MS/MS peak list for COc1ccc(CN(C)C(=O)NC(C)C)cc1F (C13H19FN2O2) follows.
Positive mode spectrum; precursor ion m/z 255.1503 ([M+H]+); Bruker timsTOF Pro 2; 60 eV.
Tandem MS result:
{mz:96.0375 int:100 <C6H5F+>; mz:77.0387 int:82 <C6H5+>; mz:139.0560 int:48 <C8H8FO+>; mz:105.0339 int:23 <C7H5O+>; mz:109.0453 int:21 <C7H6F+>; mz:124.0323 int:19 <C7H5FO+>; mz:91.0548 int:11; mz:83.0294 int:8 <C5H4F+>; mz:95.0295 int:8 <C6H4F+>; mz:70.0215 int:6; mz:75.0223 int:3 <C6H3+>}
